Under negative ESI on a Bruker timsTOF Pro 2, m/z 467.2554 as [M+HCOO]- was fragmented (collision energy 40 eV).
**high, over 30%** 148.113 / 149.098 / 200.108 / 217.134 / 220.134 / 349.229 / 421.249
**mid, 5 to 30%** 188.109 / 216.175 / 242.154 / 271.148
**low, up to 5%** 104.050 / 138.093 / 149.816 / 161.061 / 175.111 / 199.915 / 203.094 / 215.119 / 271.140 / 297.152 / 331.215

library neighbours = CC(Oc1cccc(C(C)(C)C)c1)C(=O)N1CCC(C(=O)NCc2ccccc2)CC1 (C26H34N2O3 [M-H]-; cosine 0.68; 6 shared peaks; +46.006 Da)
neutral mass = 422.2569
formula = C26H34N2O3
fragments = 421.249 C26H33N2O3-; 349.229 C23H29N2O-; 220.134 C13H18NO2-; 217.134 C13H17N2O-; 200.108 C13H14NO-; 188.109 C12H14NO-; 149.098 C10H13O-; 148.113 C10H14N-
rdbe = 11
groups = amide; benzene ring; piperidine
smiles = Cc1cc(OC(C)C(=O)N2CCC(C(=O)NCc3ccccc3)CC2)ccc1C(C)C
